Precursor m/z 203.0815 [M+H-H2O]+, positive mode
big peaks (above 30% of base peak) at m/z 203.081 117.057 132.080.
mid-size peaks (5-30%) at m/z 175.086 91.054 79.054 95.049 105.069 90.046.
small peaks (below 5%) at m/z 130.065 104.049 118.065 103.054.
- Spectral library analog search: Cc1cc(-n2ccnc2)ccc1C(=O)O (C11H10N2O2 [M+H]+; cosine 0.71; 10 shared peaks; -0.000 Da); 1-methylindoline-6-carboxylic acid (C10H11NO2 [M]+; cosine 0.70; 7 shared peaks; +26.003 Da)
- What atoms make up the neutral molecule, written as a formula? C11H12N2O3
- Write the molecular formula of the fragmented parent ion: C11H11N2O2+
- Main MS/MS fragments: 175.086 C10H11N2O+; 132.080 C9H10N+; 130.065 C9H8N+; 117.057 C8H7N+; 95.049 C6H7O+; 91.054 C7H7+; 90.046 C7H6+; 79.054 C6H7+
- Identify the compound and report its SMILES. Cc1c(C(=O)O)cccc1N1CCNC1=O
- Name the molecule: 2-methyl-3-(2-oxoimidazolidin-1-yl)benzoic acid
- Instrument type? Orbitrap ID-X
- Which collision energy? NCE 20/30/60 merged
